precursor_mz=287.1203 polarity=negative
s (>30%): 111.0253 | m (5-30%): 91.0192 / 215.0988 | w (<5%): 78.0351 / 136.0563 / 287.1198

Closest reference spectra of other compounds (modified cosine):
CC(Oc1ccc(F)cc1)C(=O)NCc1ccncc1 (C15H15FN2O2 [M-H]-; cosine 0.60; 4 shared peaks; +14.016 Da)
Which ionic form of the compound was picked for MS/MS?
[M-H]-
Formula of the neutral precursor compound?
C16H17FN2O2
For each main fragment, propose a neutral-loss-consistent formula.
215.0988 C13H12FN2-; 111.0253 C6H4FO-; 91.0192 C6H3O-
Putative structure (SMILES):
CC(Oc1cccc(F)c1)C(=O)NC(C)c1ccncc1
Instrument:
Bruker timsTOF Pro 2
CE:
20/40/60 eV combined
Collision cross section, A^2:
167.1
